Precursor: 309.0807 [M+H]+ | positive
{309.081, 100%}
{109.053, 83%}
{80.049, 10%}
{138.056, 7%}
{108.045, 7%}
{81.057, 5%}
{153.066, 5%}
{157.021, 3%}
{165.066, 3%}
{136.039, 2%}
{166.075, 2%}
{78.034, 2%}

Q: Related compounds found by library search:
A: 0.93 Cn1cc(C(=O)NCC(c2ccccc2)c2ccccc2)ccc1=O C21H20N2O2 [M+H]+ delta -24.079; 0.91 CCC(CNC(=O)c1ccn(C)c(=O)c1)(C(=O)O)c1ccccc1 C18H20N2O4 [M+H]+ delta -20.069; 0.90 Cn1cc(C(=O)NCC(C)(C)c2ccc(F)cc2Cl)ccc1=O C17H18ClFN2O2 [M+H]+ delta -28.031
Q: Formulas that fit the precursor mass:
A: C15H14ClFN2O2 (+2.1 ppm), C8H16N6O3S2 (+2.9 ppm), C8H16F4N4S2 (-5.9 ppm), C8H8F4N8O (-7.5 ppm), C16H9FN4O2 (+8.0 ppm); 65 CHNOPSFCl formulas within 10 ppm
Q: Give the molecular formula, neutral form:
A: C15H14ClFN2O2
Q: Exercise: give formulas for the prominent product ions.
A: 138.056 C7H8NO2+, 108.045 C6H6NO+, 80.049 C5H6N+
Q: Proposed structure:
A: Cn1cc(C(=O)NCCc2c(F)cccc2Cl)ccc1=O
Q: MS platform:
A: Bruker timsTOF Pro 2
Q: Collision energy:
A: 20/40/60 eV combined
Q: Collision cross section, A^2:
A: 171.6
